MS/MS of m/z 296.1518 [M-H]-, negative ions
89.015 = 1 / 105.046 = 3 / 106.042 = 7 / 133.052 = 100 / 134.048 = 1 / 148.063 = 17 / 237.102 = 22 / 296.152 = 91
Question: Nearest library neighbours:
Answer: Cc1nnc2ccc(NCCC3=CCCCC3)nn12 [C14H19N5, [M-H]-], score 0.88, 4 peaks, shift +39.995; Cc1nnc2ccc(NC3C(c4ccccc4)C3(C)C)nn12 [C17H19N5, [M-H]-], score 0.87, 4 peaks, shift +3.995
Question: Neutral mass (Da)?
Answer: 297.1590
Question: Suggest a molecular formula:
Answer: C16H19N5O
Question: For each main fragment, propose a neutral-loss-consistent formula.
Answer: 148.063 C6H6N5-; 133.052 C6H5N4-
Question: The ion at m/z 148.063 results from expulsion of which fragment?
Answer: C10H12O
Question: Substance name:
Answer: 4-({3-methyl-[1,2,4]triazolo[4,3-b]pyridazin-6-yl}amino)-4-phenylbutan-1-ol
Question: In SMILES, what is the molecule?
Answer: Cc1nnc2ccc(NC(CCCO)c3ccccc3)nn12
Question: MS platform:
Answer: Bruker timsTOF Pro 2
Question: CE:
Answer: stepped 20/40/60 eV
Question: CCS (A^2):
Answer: 171.9
